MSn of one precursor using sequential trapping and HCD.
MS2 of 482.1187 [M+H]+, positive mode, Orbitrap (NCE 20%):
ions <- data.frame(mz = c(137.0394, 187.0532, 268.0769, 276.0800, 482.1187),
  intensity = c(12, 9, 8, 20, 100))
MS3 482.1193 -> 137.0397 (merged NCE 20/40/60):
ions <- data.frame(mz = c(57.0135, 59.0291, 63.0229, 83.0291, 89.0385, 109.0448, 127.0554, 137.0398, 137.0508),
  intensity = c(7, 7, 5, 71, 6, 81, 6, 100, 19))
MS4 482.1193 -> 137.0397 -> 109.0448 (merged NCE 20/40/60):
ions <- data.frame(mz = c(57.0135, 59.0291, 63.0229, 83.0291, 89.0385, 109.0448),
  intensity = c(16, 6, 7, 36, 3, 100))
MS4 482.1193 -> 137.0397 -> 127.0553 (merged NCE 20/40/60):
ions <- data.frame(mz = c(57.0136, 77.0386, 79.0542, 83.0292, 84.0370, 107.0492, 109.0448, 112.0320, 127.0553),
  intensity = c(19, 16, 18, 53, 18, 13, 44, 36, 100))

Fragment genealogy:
C24H21FN3O5S+ -(C16H15N3O4S)-> C8H6FO+ -(CO)-> C7H6F+
Question: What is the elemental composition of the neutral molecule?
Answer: C24H20FN3O5S
Question: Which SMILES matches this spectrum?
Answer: c1cc(C)c(F)cc1C(O)=C1C(=O)C(=O)N(c2nc(C)c(C(=O)OCC)s2)C1c1cccnc1
